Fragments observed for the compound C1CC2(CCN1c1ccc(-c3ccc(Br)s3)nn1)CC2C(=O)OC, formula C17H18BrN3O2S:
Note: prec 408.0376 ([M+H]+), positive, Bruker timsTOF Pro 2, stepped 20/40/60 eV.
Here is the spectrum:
# s [> 30 %]
267.955 [C9H7BrN3S+], 408.038 [C17H19BrN3O2S+]
# m [5–30 %]
93.071 [C7H9+], 161.020, 238.928 [C8H4BrN2S+], 255.954 [C8H7BrN3S+], 376.012 [C16H15BrN3OS+]
# w [≤ 5 %]
162.025 [C8H6N2S+], 188.028 [C9H6N3S+], 240.944 [C8H6BrN2S+], 348.017 [C15H15BrN3S+]
CCS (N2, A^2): 191.3
